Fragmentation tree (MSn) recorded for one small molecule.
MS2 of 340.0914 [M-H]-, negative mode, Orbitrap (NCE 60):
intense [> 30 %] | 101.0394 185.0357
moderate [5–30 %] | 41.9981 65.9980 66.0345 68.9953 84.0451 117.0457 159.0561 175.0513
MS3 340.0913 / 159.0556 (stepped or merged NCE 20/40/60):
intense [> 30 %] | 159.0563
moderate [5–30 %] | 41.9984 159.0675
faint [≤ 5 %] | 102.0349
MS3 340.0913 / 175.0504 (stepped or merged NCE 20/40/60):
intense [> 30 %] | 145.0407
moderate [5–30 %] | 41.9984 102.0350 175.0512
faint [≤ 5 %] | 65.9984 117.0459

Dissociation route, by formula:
C15H13F3N3O3-, minus C6H6F3NO2 gives C9H7N2O-
Proposed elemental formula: C15H14F3N3O3
Inferred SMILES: O=C(Cc1n[nH]c(=O)c2ccccc12)N1CCOC(C(F)(F)F)C1
